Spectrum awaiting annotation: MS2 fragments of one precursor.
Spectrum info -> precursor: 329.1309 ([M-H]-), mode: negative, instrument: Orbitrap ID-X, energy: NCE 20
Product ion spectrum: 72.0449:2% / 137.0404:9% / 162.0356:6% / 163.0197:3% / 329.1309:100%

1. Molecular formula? C18H19FN2O3
2. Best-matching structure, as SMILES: C(c1cccnc1)C(CO)CNC(=O)C1Cc2cc(F)ccc2O1
